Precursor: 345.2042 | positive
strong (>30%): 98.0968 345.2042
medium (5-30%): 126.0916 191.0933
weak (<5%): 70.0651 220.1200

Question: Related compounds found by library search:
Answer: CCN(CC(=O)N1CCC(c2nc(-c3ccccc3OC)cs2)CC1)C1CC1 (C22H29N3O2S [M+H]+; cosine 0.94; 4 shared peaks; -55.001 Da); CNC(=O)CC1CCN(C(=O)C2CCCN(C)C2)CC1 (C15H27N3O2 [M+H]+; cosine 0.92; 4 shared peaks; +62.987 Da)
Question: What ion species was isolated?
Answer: [M+H]+
Question: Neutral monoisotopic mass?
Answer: 344.1961
Question: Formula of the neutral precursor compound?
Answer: C17H24N6O2
Question: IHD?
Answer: 9
Question: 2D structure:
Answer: C(C)N(CC(=O)N1CC(C)(c2nnc(-c3cn(C)cn3)o2)C1)C1CC1
Question: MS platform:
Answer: Bruker timsTOF Pro 2
Question: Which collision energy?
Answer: 20/40/60 eV combined
Question: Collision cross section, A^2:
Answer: 185.8
